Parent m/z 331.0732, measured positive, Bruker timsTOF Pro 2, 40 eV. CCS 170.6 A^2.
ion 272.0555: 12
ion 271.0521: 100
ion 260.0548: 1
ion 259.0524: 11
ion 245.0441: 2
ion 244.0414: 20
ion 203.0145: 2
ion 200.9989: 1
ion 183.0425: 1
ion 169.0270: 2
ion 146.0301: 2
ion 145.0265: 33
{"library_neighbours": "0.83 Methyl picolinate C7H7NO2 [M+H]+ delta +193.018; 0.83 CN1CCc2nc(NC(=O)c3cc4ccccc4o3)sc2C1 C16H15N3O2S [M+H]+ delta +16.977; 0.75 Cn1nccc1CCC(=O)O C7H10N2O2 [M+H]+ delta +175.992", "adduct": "[M+H]+", "neutral_mass": "330.0650", "formula": "C14H13F3N2O2S", "precursor_ion": "C14H14F3N2O2S+", "fragments": "271.0521 C12H10F3N2S+; 244.0414 C11H9F3NS+; 145.0265 C7H4F3+", "name": "2-methoxy-N-{4-methyl-5-[(2,3,4-trifluorophenyl)methyl]-1,3-thiazol-2-yl}acetamide", "smiles": "COCC(=O)Nc1nc(C)c(Cc2ccc(F)c(F)c2F)s1"}
